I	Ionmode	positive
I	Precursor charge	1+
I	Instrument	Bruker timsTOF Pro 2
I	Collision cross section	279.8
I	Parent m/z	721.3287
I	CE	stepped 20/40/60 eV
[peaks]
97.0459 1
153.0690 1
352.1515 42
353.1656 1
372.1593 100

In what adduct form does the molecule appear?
[2M+Na]+
Which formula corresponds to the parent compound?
C19H24FNO4
Fragment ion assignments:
352.1515 C19H23NNaO4+
What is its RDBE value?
8
Report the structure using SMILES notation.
FCC(NC(=O)C12CCC(C(=O)O)(CC1)CC2)c1ccccc1OC
